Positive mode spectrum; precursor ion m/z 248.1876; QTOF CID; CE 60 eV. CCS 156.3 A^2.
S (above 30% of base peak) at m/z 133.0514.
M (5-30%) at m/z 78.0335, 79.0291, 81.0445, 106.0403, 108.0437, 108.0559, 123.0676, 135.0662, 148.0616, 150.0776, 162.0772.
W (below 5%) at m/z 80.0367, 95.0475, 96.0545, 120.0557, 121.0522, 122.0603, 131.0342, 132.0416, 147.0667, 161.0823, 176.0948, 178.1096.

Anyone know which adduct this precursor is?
[M+H]+
Anyone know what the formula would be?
C13H21N5
Best-matching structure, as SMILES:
CCN(CC(C)(C)C)c1ncnc2c1cnn2C
